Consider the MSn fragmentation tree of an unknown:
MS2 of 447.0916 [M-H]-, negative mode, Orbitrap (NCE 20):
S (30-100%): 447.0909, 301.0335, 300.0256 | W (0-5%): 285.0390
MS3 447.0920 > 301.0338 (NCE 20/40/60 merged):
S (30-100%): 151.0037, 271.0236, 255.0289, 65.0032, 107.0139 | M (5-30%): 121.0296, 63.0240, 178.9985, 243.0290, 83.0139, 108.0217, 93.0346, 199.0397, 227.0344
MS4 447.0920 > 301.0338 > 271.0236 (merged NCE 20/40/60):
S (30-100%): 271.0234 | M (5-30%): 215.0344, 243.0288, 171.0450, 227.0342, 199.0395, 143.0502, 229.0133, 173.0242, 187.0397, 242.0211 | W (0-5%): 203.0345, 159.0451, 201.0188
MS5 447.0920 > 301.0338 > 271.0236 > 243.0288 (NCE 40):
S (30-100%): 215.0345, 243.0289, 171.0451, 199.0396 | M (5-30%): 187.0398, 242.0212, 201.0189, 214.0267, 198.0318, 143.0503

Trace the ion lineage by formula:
C21H19O11- -(C6H10O4)-> C15H9O7- -(CH2O)-> C14H7O6- -(CO)-> C13H7O5-
Proposed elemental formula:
C21H20O11
Predicted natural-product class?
Shikimates and Phenylpropanoids > Flavonoids
Best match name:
quercitrin
What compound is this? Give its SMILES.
CC1OC(Oc2c(-c3ccc(O)c(O)c3)oc3cc(O)cc(O)c3c2=O)C(O)C(O)C1O
What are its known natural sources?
Hypericum perforatum, Malus pumila, Malus domestica, Hypericum maculatum and 424 more
